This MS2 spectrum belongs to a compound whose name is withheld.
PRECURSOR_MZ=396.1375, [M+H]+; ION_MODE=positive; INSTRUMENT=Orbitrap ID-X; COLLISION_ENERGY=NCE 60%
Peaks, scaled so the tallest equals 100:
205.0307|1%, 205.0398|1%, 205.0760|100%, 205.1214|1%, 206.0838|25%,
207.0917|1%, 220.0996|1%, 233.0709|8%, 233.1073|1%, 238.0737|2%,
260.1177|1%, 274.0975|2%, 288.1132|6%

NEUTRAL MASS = 395.1304
PRECURSOR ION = C21H22N3O3S+
FRAGMENTS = 288.1132 C18H14N3O+; 233.0709 C15H9N2O+; 205.0760 C14H9N2+
FORMULA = C21H21N3O3S
RDBE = 13
GROUPS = ester, amide, methoxy, thioether, benzene ring, pyridine
SMILES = COC(=O)C(CCSC)NC(=O)c1cc(-c2ccccn2)nc2ccccc12
